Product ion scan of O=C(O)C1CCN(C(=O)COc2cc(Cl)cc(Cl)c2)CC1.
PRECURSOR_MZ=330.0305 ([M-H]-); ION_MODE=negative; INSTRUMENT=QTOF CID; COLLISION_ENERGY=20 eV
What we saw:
          mz    abundance
     128.072           21
     160.957           86
     228.034            4
     330.031          100
Ion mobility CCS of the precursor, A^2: 181.8
